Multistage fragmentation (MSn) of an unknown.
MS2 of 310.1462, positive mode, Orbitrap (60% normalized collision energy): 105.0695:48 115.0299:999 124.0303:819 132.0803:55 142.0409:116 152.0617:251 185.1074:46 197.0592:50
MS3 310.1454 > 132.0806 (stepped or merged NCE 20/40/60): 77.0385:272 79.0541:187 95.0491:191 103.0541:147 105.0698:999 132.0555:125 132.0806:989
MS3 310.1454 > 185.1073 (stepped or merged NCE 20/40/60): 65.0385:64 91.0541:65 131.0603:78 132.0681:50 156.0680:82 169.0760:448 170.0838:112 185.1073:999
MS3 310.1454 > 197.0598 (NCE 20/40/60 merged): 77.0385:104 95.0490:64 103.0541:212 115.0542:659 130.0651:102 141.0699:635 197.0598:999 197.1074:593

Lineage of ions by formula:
C17H17FN5+ -(C5H4FN3)-> C12H13N2+
{"adduct": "[M+H]+", "formula": "C17H16FN5", "smiles": "Fc1cnc(N2CC(n3c(C4CC4)nc4ccccc43)C2)nc1"}
